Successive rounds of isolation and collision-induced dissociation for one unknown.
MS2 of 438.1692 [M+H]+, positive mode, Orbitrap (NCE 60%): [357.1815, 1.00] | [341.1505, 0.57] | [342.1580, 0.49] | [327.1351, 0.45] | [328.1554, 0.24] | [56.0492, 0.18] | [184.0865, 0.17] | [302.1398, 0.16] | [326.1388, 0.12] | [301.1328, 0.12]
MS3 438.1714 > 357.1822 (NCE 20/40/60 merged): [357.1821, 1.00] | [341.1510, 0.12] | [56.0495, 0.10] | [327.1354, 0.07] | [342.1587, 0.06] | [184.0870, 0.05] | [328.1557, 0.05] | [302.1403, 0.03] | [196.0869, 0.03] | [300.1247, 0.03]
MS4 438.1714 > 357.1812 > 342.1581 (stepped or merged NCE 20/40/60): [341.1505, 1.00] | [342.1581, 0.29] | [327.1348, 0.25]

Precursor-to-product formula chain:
C21H24N7O2S+ -(H3NO2S)-> C21H21N6+ -(CH3)-> C20H18N6+
formula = C21H23N7O2S
name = Pazopanib
smiles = Cc1ccc(Nc2nccc(N(C)c3ccc4c(C)n(C)nc4c3)n2)cc1S(N)(=O)=O
